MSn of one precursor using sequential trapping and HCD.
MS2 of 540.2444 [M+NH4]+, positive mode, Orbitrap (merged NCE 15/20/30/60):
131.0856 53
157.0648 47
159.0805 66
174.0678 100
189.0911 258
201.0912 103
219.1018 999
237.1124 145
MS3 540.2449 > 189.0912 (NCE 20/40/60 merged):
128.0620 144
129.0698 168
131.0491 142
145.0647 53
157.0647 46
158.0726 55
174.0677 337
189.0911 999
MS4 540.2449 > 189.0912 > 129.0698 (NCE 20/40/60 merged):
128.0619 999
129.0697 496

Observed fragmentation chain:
C26H38NO11+ -(C14H25NO9)-> C12H13O2+ -(C2H4O2)-> C10H9+
Neutral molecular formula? C26H34O11. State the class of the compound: Lignan glycosides. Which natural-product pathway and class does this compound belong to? Shikimates and Phenylpropanoids > Lignans. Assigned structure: c1cc(C2c3cc(O)c(OC)cc3CC(CO)C2COC2OC(CO)C(O)C(O)C2O)cc(OC)c1O. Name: Isolariciresinol 9'-O-glucoside.
